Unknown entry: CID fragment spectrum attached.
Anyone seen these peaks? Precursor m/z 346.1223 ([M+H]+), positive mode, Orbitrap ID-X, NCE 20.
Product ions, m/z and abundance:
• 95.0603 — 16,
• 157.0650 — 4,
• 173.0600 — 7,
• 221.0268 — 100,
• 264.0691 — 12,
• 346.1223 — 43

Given [M+H]+, one obtains M = 346.1223 - 1.0073 = 345.1150 Da.
Mass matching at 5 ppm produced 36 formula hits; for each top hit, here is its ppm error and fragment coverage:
C17H19N3O3S +0.9 ppm, 100%
C14H20FN3O4S -2.4 ppm, 100%
C12H20ClN7OS +3.4 ppm, 100%
Fragment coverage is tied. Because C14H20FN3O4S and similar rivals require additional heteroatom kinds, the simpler C17H19N3O3S is chosen (+0.9 ppm; RDBE 10).
Reading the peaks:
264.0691 C13H14NO3S+, loss of C4H6N2
221.0268 C11H9O3S+, loss of C6H11N3
157.0650 C11H9O+, loss of C6H11N3O2S
95.0603 C5H7N2+, loss of C12H13NO3S
Taken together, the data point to 4-methoxy-N-methyl-N-[(1-methyl-1H-pyrazol-4-yl)methyl]-1-naphthalenesulfonamide (C17H19N3O3S; COc1ccc(S(=O)(=O)N(C)Cc2cnn(C)c2)c2ccccc12).
